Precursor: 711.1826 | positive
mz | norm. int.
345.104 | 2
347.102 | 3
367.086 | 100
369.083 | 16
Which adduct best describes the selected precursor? [2M+Na]+. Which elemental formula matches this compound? C15H21ClN2O3S. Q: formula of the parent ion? C30H42Cl2N4NaO6S2+. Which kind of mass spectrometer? Bruker timsTOF Pro 2. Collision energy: 40 eV. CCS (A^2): 248.6.
